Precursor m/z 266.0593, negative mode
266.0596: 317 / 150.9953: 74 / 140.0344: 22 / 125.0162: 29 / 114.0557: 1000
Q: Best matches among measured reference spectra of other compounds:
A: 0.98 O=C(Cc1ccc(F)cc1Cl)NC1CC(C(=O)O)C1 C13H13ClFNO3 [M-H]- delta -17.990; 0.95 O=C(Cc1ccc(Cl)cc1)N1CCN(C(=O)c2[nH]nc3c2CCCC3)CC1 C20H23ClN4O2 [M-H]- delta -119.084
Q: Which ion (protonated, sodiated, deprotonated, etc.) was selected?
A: [M-H]-
Q: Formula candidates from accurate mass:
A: C13H14ClNO3 (+1.3 ppm), C11H13N3O3S (-4.4 ppm), C11H11ClFN5 (-8.0 ppm), C8H14FN3O4S (-8.7 ppm); 27 CHNOPSFCl formulas within 10 ppm
Q: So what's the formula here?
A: C13H14ClNO3
Q: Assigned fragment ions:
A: 150.9953 C8H4ClO-, 114.0557 C5H8NO2-
Q: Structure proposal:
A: O=C(Cc1cccc(Cl)c1)NC1CC(C(=O)O)C1
Q: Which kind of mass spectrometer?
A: Bruker timsTOF Pro 2
Q: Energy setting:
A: 20 eV
Q: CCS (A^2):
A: 164.1
